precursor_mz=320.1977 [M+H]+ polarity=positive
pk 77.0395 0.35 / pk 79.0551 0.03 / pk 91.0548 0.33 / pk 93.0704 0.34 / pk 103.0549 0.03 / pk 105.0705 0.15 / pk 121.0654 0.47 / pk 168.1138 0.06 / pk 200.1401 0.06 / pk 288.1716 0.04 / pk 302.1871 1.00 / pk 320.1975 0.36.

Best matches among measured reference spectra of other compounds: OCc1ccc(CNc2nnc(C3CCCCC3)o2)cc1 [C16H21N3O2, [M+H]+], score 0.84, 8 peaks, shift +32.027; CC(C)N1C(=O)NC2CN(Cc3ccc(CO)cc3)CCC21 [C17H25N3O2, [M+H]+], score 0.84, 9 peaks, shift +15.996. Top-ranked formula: C17H25N3O3. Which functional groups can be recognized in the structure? alcohol; methoxy; tertiary amine; urea; benzene ring; piperidine. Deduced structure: COCCN1C(=O)NC2CN(Cc3ccc(CO)cc3)CCC21. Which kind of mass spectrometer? Bruker timsTOF Pro 2. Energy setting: 20/40/60 eV combined. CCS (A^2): 174.5.
